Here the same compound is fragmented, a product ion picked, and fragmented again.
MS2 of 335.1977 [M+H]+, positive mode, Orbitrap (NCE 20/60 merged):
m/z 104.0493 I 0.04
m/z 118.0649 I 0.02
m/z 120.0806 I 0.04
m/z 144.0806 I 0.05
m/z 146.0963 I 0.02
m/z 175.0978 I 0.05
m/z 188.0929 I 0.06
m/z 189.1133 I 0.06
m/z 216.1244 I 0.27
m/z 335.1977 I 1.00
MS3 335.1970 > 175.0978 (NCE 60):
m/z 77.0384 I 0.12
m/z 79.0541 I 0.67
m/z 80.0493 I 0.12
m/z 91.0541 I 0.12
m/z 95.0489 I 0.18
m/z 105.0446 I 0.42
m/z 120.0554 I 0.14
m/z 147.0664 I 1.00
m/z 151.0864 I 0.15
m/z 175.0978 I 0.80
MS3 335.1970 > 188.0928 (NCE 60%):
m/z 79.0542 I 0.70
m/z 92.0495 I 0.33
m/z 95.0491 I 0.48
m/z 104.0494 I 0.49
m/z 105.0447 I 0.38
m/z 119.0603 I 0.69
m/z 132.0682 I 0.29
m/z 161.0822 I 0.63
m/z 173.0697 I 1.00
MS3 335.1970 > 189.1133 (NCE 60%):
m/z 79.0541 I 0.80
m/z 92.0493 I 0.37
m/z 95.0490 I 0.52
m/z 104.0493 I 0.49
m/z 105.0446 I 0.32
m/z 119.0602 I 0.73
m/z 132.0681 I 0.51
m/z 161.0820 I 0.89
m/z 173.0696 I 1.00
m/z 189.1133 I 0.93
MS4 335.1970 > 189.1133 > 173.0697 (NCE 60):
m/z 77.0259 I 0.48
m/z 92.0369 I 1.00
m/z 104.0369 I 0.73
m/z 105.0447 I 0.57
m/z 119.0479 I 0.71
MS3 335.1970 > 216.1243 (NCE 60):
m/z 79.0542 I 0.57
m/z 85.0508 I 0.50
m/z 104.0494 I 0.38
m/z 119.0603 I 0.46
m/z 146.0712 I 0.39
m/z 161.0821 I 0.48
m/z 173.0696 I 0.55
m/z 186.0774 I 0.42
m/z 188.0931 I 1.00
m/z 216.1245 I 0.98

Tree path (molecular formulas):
C19H23N6+ -(C10H12N2)-> C9H11N4+
C19H23N6+ -(C10H13N)-> C9H10N5+
C19H23N6+ -(C8H9N)-> C11H14N5+
FORMULA: C19H22N6
SMILES: c1ccc(N2CCN(c3c4c(nc5ncnn35)CCCC4)CC2)cc1
